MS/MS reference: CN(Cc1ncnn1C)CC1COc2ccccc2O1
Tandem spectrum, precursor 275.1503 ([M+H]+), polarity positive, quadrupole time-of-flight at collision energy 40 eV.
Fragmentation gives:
strong (>30%): 84.081 [C5H10N+] 91.055 [C7H7+] 109.029 [C6H5O2+] 119.050 [C8H7O+] 121.029 [C7H5O2+] 149.060 [C9H9O2+] 192.103 [C11H14NO2+]
medium (5-30%): 81.034 [C5H5O+] 107.050 [C7H7O+] 121.065 [C8H9O+]
weak (<5%): 77.039 [C6H5+] 103.055 [C8H7+] 134.037 147.044 [C9H7O2+]
